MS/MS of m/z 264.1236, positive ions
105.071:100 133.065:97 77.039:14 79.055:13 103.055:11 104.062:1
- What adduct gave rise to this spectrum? [M+H]+
- Formula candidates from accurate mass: C14H17NO4 (+2.1 ppm), C15H13N5 (-2.9 ppm), C9H17F4NO3 (+7.1 ppm), C7H14FN7O3 (+8.0 ppm); 15 CHNOPSFCl formulas within 10 ppm
- Candidate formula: C14H17NO4
- The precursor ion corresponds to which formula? C14H18NO4+
- Lost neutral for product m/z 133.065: C5H9NO3
- Ring/double-bond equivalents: 7
- SMILES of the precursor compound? c1c(C(=O)NC2CCOC2C(=O)O)ccc(C)c1C
- MS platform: Bruker timsTOF Pro 2
- CE: 40 eV
- Collision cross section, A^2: 161.3
